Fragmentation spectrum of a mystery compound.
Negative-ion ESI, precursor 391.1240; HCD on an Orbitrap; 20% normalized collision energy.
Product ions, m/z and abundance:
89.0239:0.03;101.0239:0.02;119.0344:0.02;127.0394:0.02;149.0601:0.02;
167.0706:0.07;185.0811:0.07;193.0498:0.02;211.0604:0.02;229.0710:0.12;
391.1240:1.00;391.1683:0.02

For [M-H]- the neutral molecule weighs 391.1240 + 1.0073 = 392.1313.
How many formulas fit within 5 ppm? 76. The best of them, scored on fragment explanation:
C15H19F3N4O5 +1.3 ppm, 100%
C16H24O11 -1.5 ppm, 100%
C13H16N10O5 +1.9 ppm, 100%
Rather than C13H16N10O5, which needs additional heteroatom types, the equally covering C16H24O11 is selected (-1.5 ppm, RDBE 5).
Here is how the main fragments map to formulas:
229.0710 C10H13O6-, loss of an anhydrohexose (C6H10O5)
185.0811 C9H13O4-, loss of C7H10O7
167.0706 C9H11O3-, loss of C7H12O8
89.0239 C3H5O3-, loss of C13H18O8
Best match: Shanzhiside (C16H24O11), SMILES OC1C(OC2OC=C(C(=O)O)C3C(O)CC(C)(O)C23)OC(CO)C(O)C1O
Biosynthetic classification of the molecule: Terpenoids / Monoterpenoids / Iridoids monoterpenoids
Where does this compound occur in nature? Gardenia jasminoides, Barleria lupulina, among others
